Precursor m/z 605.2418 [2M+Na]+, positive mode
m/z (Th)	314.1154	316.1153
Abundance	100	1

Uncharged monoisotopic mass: 291.1259. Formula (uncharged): C19H17NO2. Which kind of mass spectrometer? Bruker timsTOF Pro 2. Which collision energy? 20 eV. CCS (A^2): 238.3.
